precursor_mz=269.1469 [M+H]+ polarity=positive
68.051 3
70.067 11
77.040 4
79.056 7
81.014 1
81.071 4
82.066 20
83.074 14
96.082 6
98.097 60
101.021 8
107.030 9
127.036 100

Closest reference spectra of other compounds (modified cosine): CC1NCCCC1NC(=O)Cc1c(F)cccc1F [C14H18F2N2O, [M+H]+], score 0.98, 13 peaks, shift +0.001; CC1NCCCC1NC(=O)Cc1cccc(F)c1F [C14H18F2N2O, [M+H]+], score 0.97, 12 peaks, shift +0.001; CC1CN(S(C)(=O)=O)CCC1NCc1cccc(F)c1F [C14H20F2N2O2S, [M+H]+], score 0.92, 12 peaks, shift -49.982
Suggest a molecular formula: C14H18F2N2O
Major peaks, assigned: 127.036 C7H5F2+, 107.030 C7H4F+, 98.097 C6H12N+, 96.082 C6H10N+, 83.074 C5H9N+, 82.066 C5H8N+, 81.071 C6H9+, 70.067 C4H8N+
Sum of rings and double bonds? 6
Which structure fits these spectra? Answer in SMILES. CC1NCCCC1NC(=O)Cc1ccc(F)cc1F
Which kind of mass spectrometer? Bruker timsTOF Pro 2
Energy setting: 60 eV
Collision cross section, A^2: 162.0
